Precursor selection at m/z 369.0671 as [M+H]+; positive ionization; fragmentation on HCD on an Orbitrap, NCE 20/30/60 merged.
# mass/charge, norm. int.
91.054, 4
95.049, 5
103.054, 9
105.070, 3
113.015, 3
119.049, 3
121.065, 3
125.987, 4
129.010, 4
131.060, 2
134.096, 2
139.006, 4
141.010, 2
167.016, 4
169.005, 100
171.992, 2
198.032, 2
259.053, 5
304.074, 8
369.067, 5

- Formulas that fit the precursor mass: C16H17ClN2O4S (+0.2 ppm), C11H20ClF2O7P (-1.4 ppm), C24H13ClO2 (-1.6 ppm), C10H9F5N8S (+2.0 ppm), C13H18ClFN2O5S (-2.9 ppm); 89 CHNOPSFCl formulas within 5 ppm
- Chemical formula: C16H17ClN2O4S
- Main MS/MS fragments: 259.053 C15H12ClO2+, 169.005 C8H6ClO2+, 103.054 C8H7+
- Top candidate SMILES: c1(S(N)(=O)=O)ccc(CCNC(=O)c2cc(Cl)ccc2OC)cc1
